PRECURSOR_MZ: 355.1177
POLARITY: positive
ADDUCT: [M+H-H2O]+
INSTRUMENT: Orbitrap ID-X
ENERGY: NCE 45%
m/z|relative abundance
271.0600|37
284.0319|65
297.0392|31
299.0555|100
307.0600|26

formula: C20H20O7
smiles: COc1cc(OC)c2c(=O)cc(-c3cc(OC)c(OC)c(OC)c3)oc2c1
name: 5,7,3',4',5'-Pentamethoxyflavone
